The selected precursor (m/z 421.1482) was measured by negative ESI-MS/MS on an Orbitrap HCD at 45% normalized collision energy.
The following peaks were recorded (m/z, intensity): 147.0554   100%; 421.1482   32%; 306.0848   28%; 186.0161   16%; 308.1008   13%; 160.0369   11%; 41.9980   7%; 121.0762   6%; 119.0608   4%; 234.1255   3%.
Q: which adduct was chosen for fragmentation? [M-H]-. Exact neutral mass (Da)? 422.1566. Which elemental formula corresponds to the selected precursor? C20H20F3N4O3-. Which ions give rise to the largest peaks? 160.0369 C7H5F3N-, 147.0554 C8H7N2O-, 121.0762 C7H9N2-, 119.0608 C7H7N2-, 41.9980 CNO-. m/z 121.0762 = C7H9N2-. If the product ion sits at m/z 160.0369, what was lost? C13H15N3O3. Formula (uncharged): C20H21F3N4O3. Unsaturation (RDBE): 11. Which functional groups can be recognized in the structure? amide, benzene ring, morpholine, pyrazole, trifluoromethyl. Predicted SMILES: O=C(Cn1nc(C(=O)N2CCOCC2)cc1C1CC1)Nc1cccc(C(F)(F)F)c1.
